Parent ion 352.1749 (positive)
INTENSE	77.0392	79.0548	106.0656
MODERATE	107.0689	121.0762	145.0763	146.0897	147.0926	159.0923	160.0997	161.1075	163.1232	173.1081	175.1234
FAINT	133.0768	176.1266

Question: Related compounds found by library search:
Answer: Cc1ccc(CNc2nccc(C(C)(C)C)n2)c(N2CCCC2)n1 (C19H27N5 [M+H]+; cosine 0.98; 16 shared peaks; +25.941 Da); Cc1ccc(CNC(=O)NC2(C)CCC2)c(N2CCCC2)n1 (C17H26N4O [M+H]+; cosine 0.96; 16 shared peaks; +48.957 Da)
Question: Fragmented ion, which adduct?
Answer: [M+H]+
Question: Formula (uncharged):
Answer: C17H20F3N5
Question: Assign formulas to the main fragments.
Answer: 175.1234 C11H15N2+; 159.0923 C10H11N2+; 145.0763 C9H9N2+; 106.0656 C7H8N+; 77.0392 C6H5+
Question: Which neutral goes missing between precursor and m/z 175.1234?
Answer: C6H6F3N3
Question: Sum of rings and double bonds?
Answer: 9
Question: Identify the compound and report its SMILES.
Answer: Cc1cc(C(F)(F)F)nc(NCc2ccc(C)nc2N2CCCC2)n1
Question: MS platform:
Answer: Bruker timsTOF Pro 2
Question: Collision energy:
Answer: 60 eV
Question: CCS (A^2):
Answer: 175.6
